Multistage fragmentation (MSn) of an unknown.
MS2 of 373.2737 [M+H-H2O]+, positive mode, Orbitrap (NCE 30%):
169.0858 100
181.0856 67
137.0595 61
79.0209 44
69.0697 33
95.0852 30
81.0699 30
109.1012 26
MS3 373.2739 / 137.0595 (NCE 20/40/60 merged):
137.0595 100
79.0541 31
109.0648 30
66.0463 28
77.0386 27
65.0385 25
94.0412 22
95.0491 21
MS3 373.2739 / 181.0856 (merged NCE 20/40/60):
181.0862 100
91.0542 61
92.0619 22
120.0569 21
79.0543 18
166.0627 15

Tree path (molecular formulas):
C24H37O3+, minus C16H28O gives C8H9O2+
C24H37O3+, minus C14H24 gives C10H13O3+
What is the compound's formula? C24H38O4
Proposed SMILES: COC1=C(OC)C(O)C(CC=C(C)CCC=C(C)CCC=C(C)C)C(C)C1=O
What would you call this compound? antroquinonol
